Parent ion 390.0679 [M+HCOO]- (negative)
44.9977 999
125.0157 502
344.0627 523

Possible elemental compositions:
C14H14ClF2N3O3 (+1.5 ppm), C17H16ClN3OS (-1.6 ppm), C12H19ClF2NO4P (-3.3 ppm), C14H17ClFN3O2S (-4.9 ppm); 47 CHNOPSFCl formulas within 5 ppm
Identify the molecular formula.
C17H16ClN3OS
Formula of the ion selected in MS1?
C18H17ClN3O3S-
Annotate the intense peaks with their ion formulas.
344.0627 C17H15ClN3OS-, 125.0157 C7H6Cl-
Q: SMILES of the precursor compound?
O=C(Cc1ccccc1Cl)NCc1cc(-c2cccs2)nn1C
Instrument:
Orbitrap ID-X
Which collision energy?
NCE 20%
